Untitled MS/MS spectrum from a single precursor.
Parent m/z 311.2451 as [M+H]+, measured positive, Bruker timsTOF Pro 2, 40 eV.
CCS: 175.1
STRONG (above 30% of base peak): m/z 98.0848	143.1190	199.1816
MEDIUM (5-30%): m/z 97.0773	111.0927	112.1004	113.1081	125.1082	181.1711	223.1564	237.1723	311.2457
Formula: C16H30N4O2
Groups: amide, alcohol, tertiary amine, nitrile, piperazine
Smiles: CN(CCC#N)C(=O)CN1CCN(CC(O)C(C)(C)C)CC1
